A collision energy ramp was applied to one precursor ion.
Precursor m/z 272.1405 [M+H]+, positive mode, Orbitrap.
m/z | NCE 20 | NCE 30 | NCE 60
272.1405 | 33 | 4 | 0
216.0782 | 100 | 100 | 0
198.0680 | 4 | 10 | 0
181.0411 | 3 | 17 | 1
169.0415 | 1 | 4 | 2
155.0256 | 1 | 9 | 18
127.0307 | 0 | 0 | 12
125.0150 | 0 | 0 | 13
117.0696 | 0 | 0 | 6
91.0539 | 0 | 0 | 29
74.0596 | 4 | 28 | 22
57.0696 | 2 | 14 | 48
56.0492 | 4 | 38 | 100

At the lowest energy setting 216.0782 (C10H15ClNO2+) is the base peak; at the highest, 56.0492 (C3H6N+) is.
FORMULA: C14H22ClNO2
SMILES: Cc1ccc(Cl)c(OCC(O)CNC(C)(C)C)c1
NAME: Bupranolol
